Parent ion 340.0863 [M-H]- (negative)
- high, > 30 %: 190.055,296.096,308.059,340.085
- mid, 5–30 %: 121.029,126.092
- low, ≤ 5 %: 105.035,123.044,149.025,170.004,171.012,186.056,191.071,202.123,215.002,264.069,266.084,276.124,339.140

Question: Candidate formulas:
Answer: C15H19NO6S (+0.8 ppm), C16H12FN5O3 (+3.4 ppm), C9H20F4N3O2PS (-4.2 ppm), C21H12FN3O (-8.4 ppm); 78 CHNOPSFCl formulas within 10 ppm
Question: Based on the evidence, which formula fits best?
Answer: C15H19NO6S
Question: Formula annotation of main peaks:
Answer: 308.059 C14H14NO5S-; 296.096 C14H18NO4S-; 190.055 C7H12NO3S-; 126.092 C7H12NO-; 121.029 C7H5O2-
Question: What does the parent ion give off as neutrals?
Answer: CH4O (methanol) to 308.059, CO2 (carbon dioxide) to 296.096
Question: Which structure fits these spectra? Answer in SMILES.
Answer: C12(NS(=O)(=O)c3cc(C(=O)O)ccc3OC)CC1COC2(C)C
Question: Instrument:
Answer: Bruker timsTOF Pro 2
Question: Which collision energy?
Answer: stepped 20/40/60 eV
Question: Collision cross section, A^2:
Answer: 183.4
